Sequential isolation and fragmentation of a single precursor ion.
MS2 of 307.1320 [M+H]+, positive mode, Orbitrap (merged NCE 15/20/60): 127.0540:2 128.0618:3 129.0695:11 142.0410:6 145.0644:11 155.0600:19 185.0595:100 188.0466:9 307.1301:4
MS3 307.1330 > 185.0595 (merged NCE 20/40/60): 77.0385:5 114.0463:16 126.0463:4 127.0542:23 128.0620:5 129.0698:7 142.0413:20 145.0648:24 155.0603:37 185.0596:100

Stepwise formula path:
C20H19O3+ -(C8H10O)-> C12H9O2+
Question: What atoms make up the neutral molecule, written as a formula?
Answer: C20H18O3
Question: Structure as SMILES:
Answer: COc1cc2ccccc2cc1C(=O)Oc1ccc(C)c(C)c1
